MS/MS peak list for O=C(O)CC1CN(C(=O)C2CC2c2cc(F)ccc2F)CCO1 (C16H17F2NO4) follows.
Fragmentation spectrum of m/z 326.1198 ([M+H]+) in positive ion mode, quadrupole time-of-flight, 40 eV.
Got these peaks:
strong (>30%): 127.036 [C7H5F2+] 133.045 [C9H6F+] 153.052 [C9H7F2+] 181.046 [C10H7F2O+]
medium (5-30%): 86.060 [C4H8NO+] 146.082 [C6H12NO3+] 151.037 [C9H5F2+]
weak (<5%): 110.061
